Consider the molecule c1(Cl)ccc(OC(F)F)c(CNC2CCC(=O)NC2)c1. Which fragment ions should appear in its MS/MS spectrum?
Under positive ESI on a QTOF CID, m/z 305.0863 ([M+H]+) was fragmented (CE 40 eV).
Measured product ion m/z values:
| m/z | rel. int. | ion |
|---|---|---|
| 191.008 | 19 | C8H6ClF2O+ |
| 168.021 | 6 | C8H7ClNO+ |
| 143.006 | 100 | C7H5ClF+ |
| 141.011 | 17 |  |
| 125.071 | 3 | C6H9N2O+ |
| 125.016 | 13 |  |
| 108.038 | 2 |  |
| 107.029 | 3 |  |
| 98.060 | 4 | C5H8NO+ |
CCS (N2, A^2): 182.6
